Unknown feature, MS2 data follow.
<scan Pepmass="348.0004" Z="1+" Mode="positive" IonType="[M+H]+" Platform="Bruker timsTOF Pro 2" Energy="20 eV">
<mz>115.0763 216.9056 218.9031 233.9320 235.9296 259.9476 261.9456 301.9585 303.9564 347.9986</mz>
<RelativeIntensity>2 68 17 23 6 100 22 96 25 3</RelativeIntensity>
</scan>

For [M+H]+ the neutral molecule weighs 348.0004 - 1.0073 = 346.9931.
Allowing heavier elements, C13H15BrClNO3 fits at +2.1 ppm (RDBE 6).
Which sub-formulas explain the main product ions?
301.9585 C11H10BrClNO2+, loss of ethanol (C2H6O)
259.9476 C9H8BrClNO+, loss of C4H8O2
233.9320 C7H6BrClNO+, loss of C6H10O2
216.9056 C7H3BrClO+, loss of C6H13NO2
Substructure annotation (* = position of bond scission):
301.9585 *C(=O)CC(C)NC(=O)c1cccc(Br)c1Cl
259.9476 *C(C)NC(=O)c1cccc(Br)c1Cl
233.9320 *NC(=O)c1cccc(Br)c1Cl
216.9056 *C(=O)c1cccc(Br)c1Cl
We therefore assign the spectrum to CCOC(=O)CC(C)NC(=O)c1cccc(Br)c1Cl, a compound of formula C13H15BrClNO3.
